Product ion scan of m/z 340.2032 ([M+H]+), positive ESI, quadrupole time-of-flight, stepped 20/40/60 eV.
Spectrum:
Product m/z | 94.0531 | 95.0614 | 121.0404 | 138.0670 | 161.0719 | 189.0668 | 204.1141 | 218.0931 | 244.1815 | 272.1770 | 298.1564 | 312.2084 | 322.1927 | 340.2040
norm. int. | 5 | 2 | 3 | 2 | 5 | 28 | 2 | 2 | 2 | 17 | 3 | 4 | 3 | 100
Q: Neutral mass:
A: 339.1947
Q: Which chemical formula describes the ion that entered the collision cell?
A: C20H26N3O2+
Q: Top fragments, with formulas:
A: 312.2084 C19H26N3O+, 272.1770 C16H22N3O+, 189.0668 C10H9N2O2+, 161.0719 C9H9N2O+, 94.0531 C5H6N2+
Q: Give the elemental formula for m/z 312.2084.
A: C19H26N3O+
Q: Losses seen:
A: CO (carbon monoxide) to 312.2084
Q: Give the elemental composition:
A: C20H25N3O2
Q: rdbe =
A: 10
Q: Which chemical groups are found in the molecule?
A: amide, pyridine, pyrrolidine
Q: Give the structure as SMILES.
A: O=C(Nc1cc(C(=O)N2CC(C3CC3)CC2C2CC2)ccn1)C1CC1
